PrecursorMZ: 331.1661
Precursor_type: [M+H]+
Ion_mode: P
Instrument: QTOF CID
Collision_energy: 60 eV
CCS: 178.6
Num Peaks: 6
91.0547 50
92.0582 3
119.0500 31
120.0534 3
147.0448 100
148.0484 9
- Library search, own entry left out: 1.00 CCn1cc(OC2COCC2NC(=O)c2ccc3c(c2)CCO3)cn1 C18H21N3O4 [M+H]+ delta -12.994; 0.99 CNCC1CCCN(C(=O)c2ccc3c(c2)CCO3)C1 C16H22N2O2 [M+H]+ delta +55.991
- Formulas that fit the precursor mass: C18H22N2O4 (+2.6 ppm), C17H27ClO4 (-2.9 ppm), C13H20F2N6O2 (-8.3 ppm); 48 CHNOPSFCl formulas within 10 ppm
- Best-fit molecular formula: C18H22N2O4
- Major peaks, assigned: 147.0448 C9H7O2+, 119.0500 C8H7O+, 91.0547 C7H7+
- Which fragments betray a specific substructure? 91.0547 = benzyl/tropylium
- How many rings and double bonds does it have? 9
- Canonical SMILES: CNC(=O)C12CCOCC1CN(C(=O)c1ccc3c(c1)CCO3)C2
